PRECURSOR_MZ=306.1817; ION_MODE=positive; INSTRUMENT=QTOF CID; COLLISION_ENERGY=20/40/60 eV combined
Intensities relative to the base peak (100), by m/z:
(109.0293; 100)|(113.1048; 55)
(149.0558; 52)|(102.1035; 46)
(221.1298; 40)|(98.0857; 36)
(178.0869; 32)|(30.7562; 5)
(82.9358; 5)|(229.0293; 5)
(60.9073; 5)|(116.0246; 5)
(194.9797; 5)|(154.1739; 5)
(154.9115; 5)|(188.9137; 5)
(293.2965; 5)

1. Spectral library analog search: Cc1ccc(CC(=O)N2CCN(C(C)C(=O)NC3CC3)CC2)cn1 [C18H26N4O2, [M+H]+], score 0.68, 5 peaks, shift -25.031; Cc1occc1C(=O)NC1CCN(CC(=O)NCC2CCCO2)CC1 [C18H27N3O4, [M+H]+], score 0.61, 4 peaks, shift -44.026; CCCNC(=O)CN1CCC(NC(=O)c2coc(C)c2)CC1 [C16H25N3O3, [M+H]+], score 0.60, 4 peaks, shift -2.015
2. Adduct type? [M+H]+
3. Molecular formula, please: C16H23N3O3
4. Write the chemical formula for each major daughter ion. 221.1298 C12H17N2O2+, 178.0869 C10H12NO2+, 109.0293 C6H5O2+, 98.0857 C5H10N2+
5. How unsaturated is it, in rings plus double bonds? 7
6. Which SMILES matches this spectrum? CC(C(=O)NC1CC1)N1CCN(C(=O)c2ccoc2C)CC1
